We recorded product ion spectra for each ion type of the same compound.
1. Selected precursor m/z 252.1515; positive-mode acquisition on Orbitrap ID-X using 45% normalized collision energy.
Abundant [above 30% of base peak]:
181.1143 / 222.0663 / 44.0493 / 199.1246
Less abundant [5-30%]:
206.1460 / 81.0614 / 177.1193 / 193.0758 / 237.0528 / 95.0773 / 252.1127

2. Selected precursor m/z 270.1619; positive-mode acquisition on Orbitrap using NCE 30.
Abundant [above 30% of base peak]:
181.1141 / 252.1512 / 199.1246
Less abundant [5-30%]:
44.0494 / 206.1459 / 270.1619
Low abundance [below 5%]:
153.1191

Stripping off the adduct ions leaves 287.1654 from 252.1515 as [M+H-2H2O]+, 287.1652 from 270.1619 as [M+H-H2O]+.
{"formula": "C11H22BN3O5", "fragments": "from the [M+H-2H2O]+ precursor, 206.1460 C10H17BN3O+; 199.1246 C8H16BN2O3+; 181.1143 C8H14BN2O2+; 177.1193 C9H14BN2O+; 44.0493 C2H6N+", "smiles": "CC(N)C(=O)N1CC(CCCB(O)O)C(N)(C(=O)O)C1", "name": "Numidargistat"}
